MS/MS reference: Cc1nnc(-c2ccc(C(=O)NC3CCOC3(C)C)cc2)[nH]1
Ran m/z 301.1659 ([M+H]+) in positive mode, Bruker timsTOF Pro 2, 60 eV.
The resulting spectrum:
90.034[557] = C6H4N+
103.055[132]
104.050[114] = C7H6N+
117.045[446]
131.061[159]
158.072[1000] = C9H8N3+
160.086[158] = C9H10N3+
186.068[151] = C10H8N3O+
CCS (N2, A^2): 175.4
